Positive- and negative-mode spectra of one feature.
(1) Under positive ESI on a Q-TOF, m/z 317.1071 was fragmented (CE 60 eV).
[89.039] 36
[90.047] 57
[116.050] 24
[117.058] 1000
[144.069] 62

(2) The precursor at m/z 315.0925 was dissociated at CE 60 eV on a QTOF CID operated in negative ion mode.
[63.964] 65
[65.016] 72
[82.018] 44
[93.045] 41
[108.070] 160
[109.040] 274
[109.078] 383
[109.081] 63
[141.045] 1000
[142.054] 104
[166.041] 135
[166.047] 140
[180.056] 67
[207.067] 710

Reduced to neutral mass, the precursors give 316.0998 from 317.1071 as [M+H]+; 316.0998 from 315.0925 as [M-H]-.
Question: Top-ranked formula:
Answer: C15H16N4O2S
Question: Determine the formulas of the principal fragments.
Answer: from the [M+H]+ precursor, 144.069 C9H8N2+
Question: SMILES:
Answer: CC(C)n1cnc(S(=O)(=O)Nc2ccc3ncccc3c2)c1
